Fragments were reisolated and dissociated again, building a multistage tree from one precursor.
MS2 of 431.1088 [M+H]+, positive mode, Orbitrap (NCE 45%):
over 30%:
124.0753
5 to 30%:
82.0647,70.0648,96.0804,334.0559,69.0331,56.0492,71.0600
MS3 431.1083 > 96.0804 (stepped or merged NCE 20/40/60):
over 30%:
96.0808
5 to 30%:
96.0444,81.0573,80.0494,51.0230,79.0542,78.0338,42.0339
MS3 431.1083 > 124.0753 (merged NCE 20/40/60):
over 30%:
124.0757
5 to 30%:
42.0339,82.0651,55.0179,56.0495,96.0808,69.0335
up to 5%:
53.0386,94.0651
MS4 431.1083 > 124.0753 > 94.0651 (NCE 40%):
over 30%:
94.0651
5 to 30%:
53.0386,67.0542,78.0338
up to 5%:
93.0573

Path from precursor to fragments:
C21H18ClF2N4O2+ -(C15H8ClF2N3O2)-> C6H10N+
C21H18ClF2N4O2+ -(C14H8ClF2N3O)-> C7H10NO+ -(CH2O)-> C6H8N+
formula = C21H17ClF2N4O2
smiles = c1(F)c(-c2c(O)cccc2F)c(Cl)cc2c(N3CCN(C(=O)C=C)CC3)ncnc12
